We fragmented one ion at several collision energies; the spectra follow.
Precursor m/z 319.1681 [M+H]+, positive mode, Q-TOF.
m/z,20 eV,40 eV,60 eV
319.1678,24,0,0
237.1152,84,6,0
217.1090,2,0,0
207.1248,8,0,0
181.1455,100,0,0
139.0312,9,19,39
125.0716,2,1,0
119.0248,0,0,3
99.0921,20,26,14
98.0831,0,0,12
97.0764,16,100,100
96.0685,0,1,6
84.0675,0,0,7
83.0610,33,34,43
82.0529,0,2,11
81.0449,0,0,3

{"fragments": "237.1152 C11H14FN4O+, 139.0312 C6H4FN2O+, 99.0921 C5H11N2+, 97.0764 C5H9N2+, 83.0610 C4H7N2+, 82.0529 C4H6N2+", "formula": "C15H19FN6O", "smiles": "n1ccc(NC(=O)N2CCN(C)C(c3nccn3C)C2)c(F)c1"}
